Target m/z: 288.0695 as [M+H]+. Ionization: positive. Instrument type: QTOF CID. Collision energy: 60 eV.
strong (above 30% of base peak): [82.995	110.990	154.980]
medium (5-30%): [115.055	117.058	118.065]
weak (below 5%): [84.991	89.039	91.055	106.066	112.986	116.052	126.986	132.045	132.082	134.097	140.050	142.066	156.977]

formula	C15H13NO3S
smiles	CC1CN(C(=O)c2ccc(C(=O)O)s2)c2ccccc21
